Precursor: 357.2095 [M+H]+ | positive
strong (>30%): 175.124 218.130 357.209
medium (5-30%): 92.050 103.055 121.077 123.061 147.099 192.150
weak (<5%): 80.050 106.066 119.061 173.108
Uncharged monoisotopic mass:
356.2012
Possible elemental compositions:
C20H25FN4O (+2.8 ppm), C23H24N4 (+6.0 ppm), C14H30ClFN4O3 (+8.9 ppm); 43 CHNOPSFCl formulas within 10 ppm
Determine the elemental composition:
C20H25FN4O
Main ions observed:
218.130 C12H16N3O+, 123.061 C8H8F+
Write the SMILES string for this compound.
CC(NC(=O)NC1CCN(Cc2ccncc2)CC1)c1ccccc1F
Annotated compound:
1-[1-(2-fluorophenyl)ethyl]-3-{1-[(pyridin-4-yl)methyl]piperidin-4-yl}urea
MS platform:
Bruker timsTOF Pro 2
CE:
20/40/60 eV combined
Collision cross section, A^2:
185.7
